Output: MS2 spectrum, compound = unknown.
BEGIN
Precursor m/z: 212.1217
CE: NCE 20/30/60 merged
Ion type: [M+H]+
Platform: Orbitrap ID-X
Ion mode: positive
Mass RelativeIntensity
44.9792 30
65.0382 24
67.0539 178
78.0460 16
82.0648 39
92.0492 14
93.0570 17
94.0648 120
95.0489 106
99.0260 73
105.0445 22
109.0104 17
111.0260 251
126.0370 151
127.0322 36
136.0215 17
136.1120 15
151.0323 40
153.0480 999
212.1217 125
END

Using [M+H]+, the arithmetic 212.1217 - 1.0073 gives 211.1144 Da for M.
Even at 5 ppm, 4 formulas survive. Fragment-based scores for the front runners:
C10H17N3S +0.5 ppm, 95%
C9H19ClFNO +2.4 ppm, 2%
C8H19FNO2P +3.2 ppm, 0%
C7H18FN3OS -4.9 ppm, 2%
In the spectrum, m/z 126.0370 is attributed to C6H8NS+ from C10H17N3S, which C9H19ClFNO cannot reproduce.
Formula C10H17N3S matches the most product ion signal (+0.5 ppm, 4 rings plus double bonds).
Explaining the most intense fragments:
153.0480 C7H9N2S+, loss of C3H9N
151.0323 C7H7N2S+, loss of C3H11N
126.0370 C6H8NS+, loss of C4H10N2
82.0648 C5H8N+, loss of C5H10N2S
67.0539 C5H7+, loss of C5H11N3S
The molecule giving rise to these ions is CCCNC1CCc2nc(N)sc2C1 (C10H17N3S).
Assigned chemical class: Organic nitrogen compounds > Organonitrogen compounds > Amines
